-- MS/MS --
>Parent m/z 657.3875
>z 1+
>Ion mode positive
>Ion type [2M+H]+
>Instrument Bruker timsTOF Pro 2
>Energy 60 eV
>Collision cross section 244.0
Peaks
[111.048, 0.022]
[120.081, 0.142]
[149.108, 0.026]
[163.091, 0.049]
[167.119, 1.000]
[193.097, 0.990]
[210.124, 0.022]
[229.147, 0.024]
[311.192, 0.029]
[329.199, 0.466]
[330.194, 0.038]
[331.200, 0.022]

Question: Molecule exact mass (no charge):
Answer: 328.1899
Question: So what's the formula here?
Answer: C18H24N4O2
Question: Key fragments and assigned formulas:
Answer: 329.199 C18H25N4O2+; 193.097 C10H13N2O2+; 167.119 C9H15N2O+; 120.081 C8H10N+
Question: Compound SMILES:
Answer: Cc1cc(C)c(CNC(=O)C2CCCOC2c2nccn2C)cn1
